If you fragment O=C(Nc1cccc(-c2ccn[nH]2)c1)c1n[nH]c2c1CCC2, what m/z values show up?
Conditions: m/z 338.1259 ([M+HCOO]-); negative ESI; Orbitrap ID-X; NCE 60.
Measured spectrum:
strong (>30%): 41.9981 [CNO-] 107.0610 [C6H7N2-] 184.0509 [C10H6N3O-]
medium (5-30%): 52.0188 [C3H2N-] 105.0453 [C6H5N2-] 158.0717 [C9H8N3-] 249.1140
weak (<5%): 44.9977 141.0453 [C9H5N2-] 222.1031
